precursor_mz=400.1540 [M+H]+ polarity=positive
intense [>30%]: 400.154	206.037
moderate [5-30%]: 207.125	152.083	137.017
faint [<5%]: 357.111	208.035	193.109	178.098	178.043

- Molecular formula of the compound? C20H22ClN5O2
- Connectivity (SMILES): COc1ccnc(N2CCN(Cc3nc(C)c(-c4ccc(Cl)cc4)o3)CC2)n1
- Instrument: Bruker timsTOF Pro 2
- Which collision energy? 20 eV
- Collision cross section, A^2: 204.5
